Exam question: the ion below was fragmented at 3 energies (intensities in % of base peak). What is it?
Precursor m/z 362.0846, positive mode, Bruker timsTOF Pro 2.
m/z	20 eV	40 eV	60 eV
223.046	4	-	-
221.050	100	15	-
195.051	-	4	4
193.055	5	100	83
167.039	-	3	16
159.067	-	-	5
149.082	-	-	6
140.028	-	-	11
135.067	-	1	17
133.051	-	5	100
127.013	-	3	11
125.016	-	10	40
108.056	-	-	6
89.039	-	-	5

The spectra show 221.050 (C9H9N4OS+) as the strongest signal at low energy, with 133.051 (C6H5N4+) taking its place at high energy.
Question: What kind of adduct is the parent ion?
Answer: [M+H]+
Question: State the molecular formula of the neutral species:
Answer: C16H16ClN5OS
Question: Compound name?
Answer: N-[(4-chlorophenyl)methyl]-2-({1-methyl-1H-pyrazolo[3,4-d]pyrimidin-4-yl}sulfanyl)propanamide
Question: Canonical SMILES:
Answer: CC(Sc1ncnc2c1cnn2C)C(=O)NCc1ccc(Cl)cc1
